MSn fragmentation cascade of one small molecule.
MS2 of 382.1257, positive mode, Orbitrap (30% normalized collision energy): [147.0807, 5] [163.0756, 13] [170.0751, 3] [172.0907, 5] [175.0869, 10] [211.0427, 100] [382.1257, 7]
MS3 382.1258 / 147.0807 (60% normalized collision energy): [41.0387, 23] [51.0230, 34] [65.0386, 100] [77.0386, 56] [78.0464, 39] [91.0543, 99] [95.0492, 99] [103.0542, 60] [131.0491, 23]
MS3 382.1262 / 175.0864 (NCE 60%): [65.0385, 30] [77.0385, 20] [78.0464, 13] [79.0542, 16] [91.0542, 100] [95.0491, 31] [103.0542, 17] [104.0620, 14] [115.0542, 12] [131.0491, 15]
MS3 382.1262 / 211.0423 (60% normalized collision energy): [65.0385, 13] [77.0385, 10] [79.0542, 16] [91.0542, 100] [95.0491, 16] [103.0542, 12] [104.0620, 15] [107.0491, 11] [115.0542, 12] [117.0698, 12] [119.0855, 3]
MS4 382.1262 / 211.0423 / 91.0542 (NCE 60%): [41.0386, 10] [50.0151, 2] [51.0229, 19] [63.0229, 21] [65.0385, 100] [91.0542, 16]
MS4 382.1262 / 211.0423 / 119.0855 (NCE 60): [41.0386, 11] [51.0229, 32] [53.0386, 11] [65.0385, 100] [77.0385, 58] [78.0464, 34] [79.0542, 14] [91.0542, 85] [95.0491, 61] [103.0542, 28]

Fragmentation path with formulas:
C17H24N3O3S2+, minus C7H13N3O2S2 gives C10H11O+
C17H24N3O3S2+, minus C7H13N3S gives C10H11O3S+, minus C3H4O3S gives C7H7+
C17H24N3O3S2+, minus C7H13N3S gives C10H11O3S+, minus CO3S gives C9H11+
{"adduct": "[M+H]+", "formula": "C17H23N3O3S2", "smiles": "s1c(CNS(=O)(=O)c2ccc3c(c2)CC(C)(C)O3)nnc1C(C)(C)C"}
